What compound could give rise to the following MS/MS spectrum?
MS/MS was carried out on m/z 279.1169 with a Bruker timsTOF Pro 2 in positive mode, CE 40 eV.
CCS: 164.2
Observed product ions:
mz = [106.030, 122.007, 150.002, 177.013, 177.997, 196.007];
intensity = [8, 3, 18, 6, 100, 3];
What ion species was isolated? [M+H]+. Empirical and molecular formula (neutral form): C14H18N2O2S. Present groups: amide; furan; thiazole. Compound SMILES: CC(C)N(C(=O)c1csc(-c2ccoc2)n1)C(C)C.
